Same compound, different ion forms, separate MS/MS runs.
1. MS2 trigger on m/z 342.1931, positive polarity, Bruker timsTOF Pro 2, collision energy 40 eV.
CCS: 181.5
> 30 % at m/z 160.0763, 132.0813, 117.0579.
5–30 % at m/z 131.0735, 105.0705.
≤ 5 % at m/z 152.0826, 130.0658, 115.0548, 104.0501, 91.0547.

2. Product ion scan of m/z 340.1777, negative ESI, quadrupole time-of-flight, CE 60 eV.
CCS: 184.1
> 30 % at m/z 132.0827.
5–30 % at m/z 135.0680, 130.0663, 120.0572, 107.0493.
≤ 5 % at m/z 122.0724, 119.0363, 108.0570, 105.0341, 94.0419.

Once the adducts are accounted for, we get 341.1858 from 342.1931 as [M+H]+; 341.1850 from 340.1777 as [M-H]-.
1. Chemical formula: C18H23N5O2
2. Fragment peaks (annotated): from the [M+H]+ precursor, 160.0763 C10H10NO+; 132.0813 C9H10N+; 131.0735 C9H9N+; 117.0579 C8H7N+; 115.0548 C9H7+
3. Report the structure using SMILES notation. Cc1nc(C2CC2)ccc1C(=O)N(C)CC1OCCC1c1ncn[nH]1
